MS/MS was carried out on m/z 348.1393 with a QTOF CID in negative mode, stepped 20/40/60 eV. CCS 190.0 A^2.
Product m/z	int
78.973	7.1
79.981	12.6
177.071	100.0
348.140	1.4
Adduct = [M-H]-
Candidate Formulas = C17H23N3O3S (+1.6 ppm), C9H19F4N7O3 (-5.7 ppm), C13H25ClN5O2P (+9.0 ppm); 62 CHNOPSFCl formulas within 10 ppm
Formula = C17H23N3O3S
Smiles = C#CCC(NC(=O)N1CCC(CS(N)(=O)=O)CC1)c1ccccc1
Name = N-(1-phenylbut-3-yn-1-yl)-4-(sulfamoylmethyl)piperidine-1-carboxamide
